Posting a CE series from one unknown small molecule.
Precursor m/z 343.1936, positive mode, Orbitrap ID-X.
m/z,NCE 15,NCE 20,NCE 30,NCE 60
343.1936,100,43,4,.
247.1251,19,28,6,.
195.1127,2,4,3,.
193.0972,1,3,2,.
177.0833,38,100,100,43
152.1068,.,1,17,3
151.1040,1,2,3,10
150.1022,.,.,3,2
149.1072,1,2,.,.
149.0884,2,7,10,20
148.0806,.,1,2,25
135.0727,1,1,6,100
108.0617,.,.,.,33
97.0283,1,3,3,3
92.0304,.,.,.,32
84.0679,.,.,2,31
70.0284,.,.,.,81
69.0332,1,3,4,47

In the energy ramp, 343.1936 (C16H25F2N4O2+) starts as the base peak and 135.0727 (C5H9F2N2+) ends as it.
Determine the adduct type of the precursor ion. [M+H]+
Determine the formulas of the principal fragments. 247.1251 C11H17F2N2O2+; 177.0833 C7H11F2N2O+; 152.1068 C9H14NO+; 151.1040 C6H13F2N2+; 149.0884 C6H11F2N2+; 148.0806 C6H10F2N2+; 135.0727 C5H9F2N2+; 108.0617 C4H8F2N+
MolecularFormula: C16H24F2N4O2
Structure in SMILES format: CCn1nccc1C1OCCC1C(=O)N1CCN(CC(F)F)CC1
